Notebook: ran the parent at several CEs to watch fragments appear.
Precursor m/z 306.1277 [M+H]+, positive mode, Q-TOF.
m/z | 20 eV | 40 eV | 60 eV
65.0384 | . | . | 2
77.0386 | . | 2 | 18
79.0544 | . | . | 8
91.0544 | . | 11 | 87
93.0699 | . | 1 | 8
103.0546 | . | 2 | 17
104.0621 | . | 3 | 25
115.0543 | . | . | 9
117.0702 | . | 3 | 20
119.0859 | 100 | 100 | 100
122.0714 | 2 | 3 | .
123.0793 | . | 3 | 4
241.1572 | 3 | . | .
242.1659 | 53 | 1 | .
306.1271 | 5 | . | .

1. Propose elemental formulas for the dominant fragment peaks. 119.0859 C9H11+, 117.0702 C9H9+, 104.0621 C8H8+, 103.0546 C8H7+, 91.0544 C7H7+, 77.0386 C6H5+
2. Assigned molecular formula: C15H19N3O2S
3. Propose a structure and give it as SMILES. Cc1ccc(CS(=O)(=O)Cc2nc(C3CC3)n[nH]2)cc1C
